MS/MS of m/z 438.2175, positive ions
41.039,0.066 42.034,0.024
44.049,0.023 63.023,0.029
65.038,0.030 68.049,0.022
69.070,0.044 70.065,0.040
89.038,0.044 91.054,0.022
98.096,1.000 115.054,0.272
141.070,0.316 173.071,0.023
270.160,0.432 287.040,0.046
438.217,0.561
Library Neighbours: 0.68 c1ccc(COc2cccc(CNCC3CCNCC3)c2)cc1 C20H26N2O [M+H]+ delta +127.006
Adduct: [M+H]+
Candidate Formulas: C28H27N3O2 (-0.2 ppm), C18H25F2N9O2 (+0.7 ppm), C18H36N3O5PS (-2.5 ppm), C17H35ClF3N3O2S (+2.7 ppm), C18H34ClFN5O2P (-4.7 ppm); 60 CHNOPSFCl formulas within 5 ppm
Formula: C28H27N3O2
Fragments: 270.160 C16H20N3O+, 141.070 C11H9+, 98.096 C6H12N+, 69.070 C5H9+, 41.039 C3H5+
Diagnostic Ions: 91.054 = benzyl/tropylium
Smiles: O=C(Cc1cccc2ccccc12)N1CCC(Cn2nc(-c3ccccc3)ccc2=O)CC1
Instrument: Orbitrap ID-X, MSn scans merged into one pseudo-MS2
Collision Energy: merged NCE 20/30/40/60
